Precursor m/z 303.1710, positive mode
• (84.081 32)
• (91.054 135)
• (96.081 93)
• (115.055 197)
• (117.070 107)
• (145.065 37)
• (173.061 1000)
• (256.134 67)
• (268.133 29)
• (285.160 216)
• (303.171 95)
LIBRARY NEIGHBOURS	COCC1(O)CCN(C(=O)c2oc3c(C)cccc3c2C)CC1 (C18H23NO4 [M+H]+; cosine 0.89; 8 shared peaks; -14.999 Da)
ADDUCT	[M+H]+
FORMULA	C17H22N2O3
PRECURSOR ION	C17H23N2O3+
NEUTRAL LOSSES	H2O (water) to 285.160
NAME	4-(aminomethyl)-1-(5,6-dimethyl-1-benzofuran-3-carbonyl)piperidin-4-ol
SMILES	Cc1cc2occ(C(=O)N3CCC(O)(CN)CC3)c2cc1C
INSTRUMENT	Bruker timsTOF Pro 2
COLLISION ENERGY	20/40/60 eV combined
CCS	173.6
